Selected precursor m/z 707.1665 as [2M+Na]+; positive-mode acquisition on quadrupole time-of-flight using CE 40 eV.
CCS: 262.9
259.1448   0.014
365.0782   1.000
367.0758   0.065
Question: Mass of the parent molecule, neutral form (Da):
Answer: 342.0884
Question: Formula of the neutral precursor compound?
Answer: C17H15ClN4O2
Question: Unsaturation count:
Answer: 12
